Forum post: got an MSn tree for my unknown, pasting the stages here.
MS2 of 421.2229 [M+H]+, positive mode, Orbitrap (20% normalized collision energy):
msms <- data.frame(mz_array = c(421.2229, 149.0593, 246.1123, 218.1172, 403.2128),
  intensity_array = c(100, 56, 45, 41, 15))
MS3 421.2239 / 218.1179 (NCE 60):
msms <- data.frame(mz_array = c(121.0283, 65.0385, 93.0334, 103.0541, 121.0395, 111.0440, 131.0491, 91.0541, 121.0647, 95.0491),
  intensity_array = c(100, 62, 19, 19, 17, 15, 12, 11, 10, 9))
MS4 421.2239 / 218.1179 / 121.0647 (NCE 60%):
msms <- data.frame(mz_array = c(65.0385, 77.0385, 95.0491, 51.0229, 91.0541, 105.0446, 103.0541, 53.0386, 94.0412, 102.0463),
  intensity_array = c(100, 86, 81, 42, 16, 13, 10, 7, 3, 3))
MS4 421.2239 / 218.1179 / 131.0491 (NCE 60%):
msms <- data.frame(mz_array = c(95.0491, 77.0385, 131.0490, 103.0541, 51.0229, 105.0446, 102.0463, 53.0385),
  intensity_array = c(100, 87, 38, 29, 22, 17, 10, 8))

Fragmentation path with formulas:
C24H29N4O3+, minus C11H13N3O gives C13H16NO2+, minus C5H7NO gives C8H9O+
C24H29N4O3+, minus C11H13N3O gives C13H16NO2+, minus C4H9NO gives C9H7O+
Q: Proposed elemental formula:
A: C24H28N4O3
Q: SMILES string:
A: CCOc1ccccc1C(=O)N1CCCC1C(=O)NCc1nc2ccccc2n1CC
